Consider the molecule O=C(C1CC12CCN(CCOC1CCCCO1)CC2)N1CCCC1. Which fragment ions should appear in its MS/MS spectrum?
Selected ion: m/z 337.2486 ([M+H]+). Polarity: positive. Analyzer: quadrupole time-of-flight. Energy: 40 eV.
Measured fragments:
- 74.0607 <13> C3H8NO+
- 85.0656 <100> C5H9O+
- 86.0608 <21> C4H8NO+
- 88.0764 <28> C4H10NO+
- 98.0607 <24> C5H8NO+
- 154.1231 <35> C9H16NO+
- 164.1073 <12> C10H14NO+
- 180.1389 <71> C11H18NO+
- 182.1179 <93> C10H16NO2+
- 192.1388 <17> C12H18NO+
- 235.1813 <11> C14H23N2O+
- 253.1918 <91> C14H25N2O2+
Collision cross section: 185.0
